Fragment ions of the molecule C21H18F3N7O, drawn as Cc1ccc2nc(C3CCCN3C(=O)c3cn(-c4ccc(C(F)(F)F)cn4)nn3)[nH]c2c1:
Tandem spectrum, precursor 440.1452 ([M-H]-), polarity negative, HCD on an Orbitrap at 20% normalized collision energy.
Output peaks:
strong, 30-100% | 412.1387
medium, 5-30% | 171.0921 [C11H11N2-], 198.1029 [C12H12N3-], 200.1186 [C12H14N3-]
weak, 0-5% | 65.9980, 183.0920 [C12H11N2-], 228.0383, 343.0808
